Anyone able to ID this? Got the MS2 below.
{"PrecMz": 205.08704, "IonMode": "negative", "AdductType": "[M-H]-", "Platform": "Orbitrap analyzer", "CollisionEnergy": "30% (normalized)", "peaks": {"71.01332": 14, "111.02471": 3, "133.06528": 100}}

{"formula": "C12H14O3", "smiles": "CC(Oc1ccc2c(c1)CCC2)C(=O)O", "name": "2-(2,3-dihydro-1H-inden-5-yloxy)propanoic acid"}
